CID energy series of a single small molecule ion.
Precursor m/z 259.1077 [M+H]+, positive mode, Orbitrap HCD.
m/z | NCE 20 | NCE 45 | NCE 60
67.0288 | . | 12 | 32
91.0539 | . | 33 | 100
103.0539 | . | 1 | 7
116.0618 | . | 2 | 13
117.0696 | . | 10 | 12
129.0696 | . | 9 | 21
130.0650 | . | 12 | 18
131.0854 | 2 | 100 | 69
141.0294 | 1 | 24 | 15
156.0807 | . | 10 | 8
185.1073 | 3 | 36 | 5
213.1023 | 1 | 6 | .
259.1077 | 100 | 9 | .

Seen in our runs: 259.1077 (C14H15N2O3+) tops the low-energy scan, 91.0539 (C7H7+) tops the high-energy scan.
For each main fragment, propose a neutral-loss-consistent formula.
185.1073 C12H13N2+; 141.0294 C5H5N2O3+; 131.0854 C10H11+; 130.0650 C9H8N+; 129.0696 C10H9+; 117.0696 C9H9+; 116.0618 C9H8+; 91.0539 C7H7+
Write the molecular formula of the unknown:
C14H14N2O3
Candidate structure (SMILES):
O=C(O)c1coc(N2CCC(c3ccccc3)C2)n1
